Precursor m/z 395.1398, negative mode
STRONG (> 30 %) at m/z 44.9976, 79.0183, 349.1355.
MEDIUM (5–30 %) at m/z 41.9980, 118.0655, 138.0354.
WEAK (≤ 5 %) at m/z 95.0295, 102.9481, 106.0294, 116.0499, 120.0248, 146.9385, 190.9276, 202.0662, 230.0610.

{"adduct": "[M+HCOO]-", "candidate_formulas": "C11H25F2N2O6P (-0.7 ppm), C21H19FN2O2 (-4.2 ppm), C13H21ClF2N6O (-5.0 ppm); 35 CHNOPSFCl formulas within 5 ppm", "formula": "C21H19FN2O2", "diagnostic_ions": "41.9980 = cyanate", "rdbe": "13", "groups": "amide, aniline nitrogen, benzene ring, furan, aryl fluoride", "smiles": "O=C(NCC(c1ccco1)N1CCc2ccccc21)c1cccc(F)c1", "instrument": "Orbitrap ID-X", "collision_energy": "stepped or merged NCE 15/20/60"}
